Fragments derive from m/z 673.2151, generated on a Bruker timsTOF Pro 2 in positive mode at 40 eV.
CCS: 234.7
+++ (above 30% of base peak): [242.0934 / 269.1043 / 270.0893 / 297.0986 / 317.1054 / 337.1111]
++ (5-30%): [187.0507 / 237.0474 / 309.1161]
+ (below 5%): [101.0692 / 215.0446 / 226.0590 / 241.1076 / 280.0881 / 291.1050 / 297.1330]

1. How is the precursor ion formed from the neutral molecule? [2M+H]+
2. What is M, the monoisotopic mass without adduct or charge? 336.1034
3. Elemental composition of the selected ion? C30H29F4N8O6+
4. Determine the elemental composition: C15H14F2N4O3
5. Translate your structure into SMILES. O=C1CN(C(=O)c2c[nH]nc2-c2cccc(OC(F)F)c2)CCN1
